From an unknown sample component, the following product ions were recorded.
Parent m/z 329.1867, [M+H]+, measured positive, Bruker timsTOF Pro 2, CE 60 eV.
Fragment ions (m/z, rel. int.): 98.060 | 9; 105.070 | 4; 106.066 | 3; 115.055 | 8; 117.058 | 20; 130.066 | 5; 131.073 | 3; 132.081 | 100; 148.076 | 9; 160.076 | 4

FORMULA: C19H24N2O3
RDBE: 9
SMILES: O=C1CCc2ccccc2N1CCC(=O)N1CCOCC1C1CC1
